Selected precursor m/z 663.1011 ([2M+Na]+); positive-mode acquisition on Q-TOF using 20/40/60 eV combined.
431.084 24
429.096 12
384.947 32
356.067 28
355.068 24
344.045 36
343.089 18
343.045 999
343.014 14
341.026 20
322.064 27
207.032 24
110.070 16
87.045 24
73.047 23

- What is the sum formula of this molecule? C11H11F3N4O2S
- Give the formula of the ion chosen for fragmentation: C22H22F6N8NaO4S2+
- How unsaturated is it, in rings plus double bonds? 7
- Inferred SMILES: CCn1cnnc1CNS(=O)(=O)c1ccc(F)c(F)c1F
